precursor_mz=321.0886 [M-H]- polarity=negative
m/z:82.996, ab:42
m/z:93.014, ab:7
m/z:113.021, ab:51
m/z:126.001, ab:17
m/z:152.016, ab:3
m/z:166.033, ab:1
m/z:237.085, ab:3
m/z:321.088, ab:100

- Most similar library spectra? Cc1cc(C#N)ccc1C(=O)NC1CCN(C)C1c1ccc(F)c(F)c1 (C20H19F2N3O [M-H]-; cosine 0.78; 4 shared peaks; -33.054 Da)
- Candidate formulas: C16H16F2N2OS (+2.3 ppm), C13H15ClN6O2 (+4.3 ppm), C12H15N6O3P (+4.8 ppm), C9H13F3N8S (+7.1 ppm), C10H21ClF2N2O3S (+9.1 ppm); 71 CHNOPSFCl formulas within 10 ppm
- Assigned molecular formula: C16H16F2N2OS
- Can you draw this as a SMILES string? c1cc(C2C(NC(=O)c3ccsc3)CCN2C)cc(F)c1F
- Which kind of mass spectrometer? Bruker timsTOF Pro 2
- Collision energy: stepped 20/40/60 eV
- CCS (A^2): 173.8
